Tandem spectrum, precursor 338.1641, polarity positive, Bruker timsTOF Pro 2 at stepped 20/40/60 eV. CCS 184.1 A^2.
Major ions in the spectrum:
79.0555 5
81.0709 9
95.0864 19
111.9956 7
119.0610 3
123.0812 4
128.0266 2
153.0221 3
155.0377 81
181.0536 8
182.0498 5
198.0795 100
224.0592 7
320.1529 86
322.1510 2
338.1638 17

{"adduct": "[M+H]+", "formula": "C17H24ClN3O2", "smiles": "C(C(=O)N1CCN(c2ccc(Cl)cn2)CC1)C1CCCCC1O"}
